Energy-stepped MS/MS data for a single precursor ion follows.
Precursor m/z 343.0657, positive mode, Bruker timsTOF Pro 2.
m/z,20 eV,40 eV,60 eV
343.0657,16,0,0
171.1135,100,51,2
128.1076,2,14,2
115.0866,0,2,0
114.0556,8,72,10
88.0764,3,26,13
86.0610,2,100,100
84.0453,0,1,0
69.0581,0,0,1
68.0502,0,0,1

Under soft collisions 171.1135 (C8H15N2O2+) leads; under hard collisions 86.0610 (C4H8NO+) leads.
- Which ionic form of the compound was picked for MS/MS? [M+H]+
- Candidate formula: C14H19BrN2O3
- Molecular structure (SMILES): CC(CNC(=O)N1CCCCO1)Oc1ccccc1Br
